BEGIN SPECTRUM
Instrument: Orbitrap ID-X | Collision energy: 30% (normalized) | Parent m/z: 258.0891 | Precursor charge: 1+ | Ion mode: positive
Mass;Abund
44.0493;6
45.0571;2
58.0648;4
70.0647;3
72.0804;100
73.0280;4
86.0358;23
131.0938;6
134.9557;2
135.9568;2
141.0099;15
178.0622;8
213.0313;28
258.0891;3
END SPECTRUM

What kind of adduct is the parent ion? [M+H]+. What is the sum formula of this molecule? C12H16ClNO3. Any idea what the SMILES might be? CN(C)CCOC(=O)COc1ccc(Cl)cc1. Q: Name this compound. meclofenoxate.
